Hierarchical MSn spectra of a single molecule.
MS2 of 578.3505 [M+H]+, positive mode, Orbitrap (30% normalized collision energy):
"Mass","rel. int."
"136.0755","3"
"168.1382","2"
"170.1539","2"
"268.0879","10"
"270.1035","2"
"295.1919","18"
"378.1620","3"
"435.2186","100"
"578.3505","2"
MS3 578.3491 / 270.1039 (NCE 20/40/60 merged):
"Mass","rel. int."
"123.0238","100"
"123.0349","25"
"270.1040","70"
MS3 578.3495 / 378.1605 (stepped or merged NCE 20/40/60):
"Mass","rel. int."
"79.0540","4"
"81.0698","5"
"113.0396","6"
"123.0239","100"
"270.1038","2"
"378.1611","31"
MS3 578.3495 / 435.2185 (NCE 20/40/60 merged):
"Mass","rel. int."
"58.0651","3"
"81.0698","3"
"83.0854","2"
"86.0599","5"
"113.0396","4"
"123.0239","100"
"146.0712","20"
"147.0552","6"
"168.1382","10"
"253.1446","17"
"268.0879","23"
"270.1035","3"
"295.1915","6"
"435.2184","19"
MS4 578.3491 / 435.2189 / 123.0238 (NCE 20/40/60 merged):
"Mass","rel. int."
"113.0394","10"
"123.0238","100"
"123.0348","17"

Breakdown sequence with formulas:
C33H45FN5O3+, minus C18H32N2O2 gives C15H13FN3O+
C33H45FN5O3+, minus C8H17NO gives C25H28FN4O2+, minus C18H24N4O gives C7H4FO+
Formula	C33H44FN5O3
Class	Benzoic acids and derivatives
Name	Belizatinib
Smiles	CC(C)NC(=O)C1CCC(n2c(NC(=O)c3ccc(F)cc3)nc3ccc(CN4CCC(C(C)(C)O)CC4)cc32)CC1
